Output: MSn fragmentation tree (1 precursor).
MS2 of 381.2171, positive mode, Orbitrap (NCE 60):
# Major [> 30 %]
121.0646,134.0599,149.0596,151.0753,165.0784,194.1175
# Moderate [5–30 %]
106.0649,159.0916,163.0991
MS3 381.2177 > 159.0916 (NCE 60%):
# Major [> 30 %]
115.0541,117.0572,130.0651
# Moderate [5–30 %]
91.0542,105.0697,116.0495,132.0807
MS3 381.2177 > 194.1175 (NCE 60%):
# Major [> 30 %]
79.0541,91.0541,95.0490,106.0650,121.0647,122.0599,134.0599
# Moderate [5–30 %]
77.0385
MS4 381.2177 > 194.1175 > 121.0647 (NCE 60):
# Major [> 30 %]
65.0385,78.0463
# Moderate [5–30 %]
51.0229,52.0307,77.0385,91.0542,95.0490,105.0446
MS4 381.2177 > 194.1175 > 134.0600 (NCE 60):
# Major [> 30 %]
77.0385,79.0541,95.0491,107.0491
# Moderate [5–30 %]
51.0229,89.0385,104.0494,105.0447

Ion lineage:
C23H29N2O3+ -(C13H18O3)-> C10H11N2+
C23H29N2O3+ -(C12H13NO)-> C11H16NO2+ -(C3H7NO)-> C8H9O+
C23H29N2O3+ -(C12H13NO)-> C11H16NO2+ -(C3H8O)-> C8H8NO+
Identify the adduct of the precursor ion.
[M+H]+
What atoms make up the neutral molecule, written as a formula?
C23H28N2O3
Deduced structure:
N(CC(c1ccc(OCC)c(OC)c1)c1c[nH]c2ccccc12)C(=O)C(C)C
